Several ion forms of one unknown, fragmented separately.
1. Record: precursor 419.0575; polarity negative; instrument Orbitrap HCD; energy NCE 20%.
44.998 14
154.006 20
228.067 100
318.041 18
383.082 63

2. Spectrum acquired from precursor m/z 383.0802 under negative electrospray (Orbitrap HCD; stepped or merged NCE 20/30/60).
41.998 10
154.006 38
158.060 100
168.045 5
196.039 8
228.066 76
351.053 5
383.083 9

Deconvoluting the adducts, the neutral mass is 384.0881 from 419.0575 as [M+Cl]-, 384.0875 from 383.0802 as [M-H]-.
{"formula": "C20H17ClN2O4", "fragments": "from the [M-H]- precursor, 351.053 C19H12ClN2O3-; 228.066 C13H10NO3-; 196.039 C12H6NO2-; 154.006 C7H5ClNO-; 41.998 CNO-", "name": "Rebamipide methyl ester", "smiles": "COC(=O)C(Cc1cc(=O)[nH]c2ccccc12)NC(=O)c1ccc(Cl)cc1"}
